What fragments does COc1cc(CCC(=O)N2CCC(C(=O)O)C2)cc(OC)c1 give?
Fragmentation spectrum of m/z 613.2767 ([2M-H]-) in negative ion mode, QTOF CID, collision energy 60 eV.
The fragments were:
+++, > 30 %	114.0556; 208.0978; 262.1452
++, 5–30 %	191.0713; 306.1364
+, ≤ 5 %	149.0604; 177.0573; 192.0671; 220.0967; 233.1191; 274.1082; 276.1238
CCS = 253.8
